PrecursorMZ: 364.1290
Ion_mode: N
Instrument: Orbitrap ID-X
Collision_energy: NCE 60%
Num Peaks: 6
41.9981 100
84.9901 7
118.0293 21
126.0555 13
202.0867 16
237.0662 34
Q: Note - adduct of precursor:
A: [M-H]-
Q: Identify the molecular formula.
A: C20H19N3O4
Q: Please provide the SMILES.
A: O=C(NC(CO)C1CC1)c1ccc2c(=O)n(-c3ccccc3)c(=O)[nH]c2c1
